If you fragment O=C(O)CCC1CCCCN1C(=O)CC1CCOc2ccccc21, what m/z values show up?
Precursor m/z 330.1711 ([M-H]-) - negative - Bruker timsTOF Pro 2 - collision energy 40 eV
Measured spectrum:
INTENSE, > 30 % | 156.103 [C8H14NO2-]
MODERATE, 5–30 % | 110.096 [C7H12N-] 147.081 [C10H11O-] 138.092 [C8H12NO-]
